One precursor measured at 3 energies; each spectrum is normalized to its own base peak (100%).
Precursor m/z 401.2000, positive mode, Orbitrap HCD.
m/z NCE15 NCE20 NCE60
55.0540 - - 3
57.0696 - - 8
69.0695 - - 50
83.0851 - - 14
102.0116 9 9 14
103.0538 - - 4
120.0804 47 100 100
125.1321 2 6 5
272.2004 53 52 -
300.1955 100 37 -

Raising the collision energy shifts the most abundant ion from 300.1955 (C19H26NO2+) to 120.0804 (C8H10N+).
1. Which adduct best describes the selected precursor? [M+H]+
2. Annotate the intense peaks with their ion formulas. 300.1955 C19H26NO2+, 272.2004 C18H26NO+, 120.0804 C8H10N+, 102.0116 C2H4N3S+, 83.0851 C6H11+, 69.0695 C5H9+
3. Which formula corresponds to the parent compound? C21H28N4O2S
4. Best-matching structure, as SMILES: CC(C)C1CCC(C(=O)NC(Cc2ccccc2)C(=O)Nc2nncs2)CC1
5. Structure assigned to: N-)(2R)-1-oxo-3-phenyl-1-(1,3,4-thiadiazol-2-ylamino)propan-2-yl(-4-propan-2-ylcyclohexane-1-carboxamide
